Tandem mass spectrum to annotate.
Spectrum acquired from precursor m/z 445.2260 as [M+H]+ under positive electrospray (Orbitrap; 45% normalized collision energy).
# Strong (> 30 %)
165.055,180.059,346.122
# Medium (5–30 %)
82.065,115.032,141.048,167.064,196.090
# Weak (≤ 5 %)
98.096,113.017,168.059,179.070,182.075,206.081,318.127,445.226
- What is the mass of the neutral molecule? 444.2195
- Precursor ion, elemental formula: C23H33N4O3S+
- Assign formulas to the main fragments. 346.122 C17H20N3O3S+; 196.090 C9H14N3S+; 180.059 C8H10N3S+; 167.064 C8H11N2S+; 165.055 C9H9O3+
- m/z 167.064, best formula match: C8H11N2S+
- Which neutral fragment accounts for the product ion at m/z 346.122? C6H13N
- what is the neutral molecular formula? C23H32N4O3S
- How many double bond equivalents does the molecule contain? 10
- What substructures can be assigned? amide; methoxy; tertiary amine; aniline nitrogen; benzene ring; piperidine; piperazine
- Structure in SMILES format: COc1ccc(C(=O)N2CCN(c3nc(CN4CCC(C)CC4)cs3)CC2)c(OC)c1
- State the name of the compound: 1-(2,4-DIMETHOXYBENZOYL)-4-{4-[(4-METHYLPIPERIDIN-1-YL)METHYL]-1,3-THIAZOL-2-YL}PIPERAZINE
